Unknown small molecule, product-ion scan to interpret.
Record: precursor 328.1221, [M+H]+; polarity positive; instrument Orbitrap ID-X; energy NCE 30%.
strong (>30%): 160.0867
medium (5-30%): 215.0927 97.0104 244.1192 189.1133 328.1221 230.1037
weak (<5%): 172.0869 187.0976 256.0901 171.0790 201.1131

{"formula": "C16H17N5OS", "smiles": "Cc1cc2ncc3c(n2n1)CCN(C(=O)NCc1cccs1)C3"}
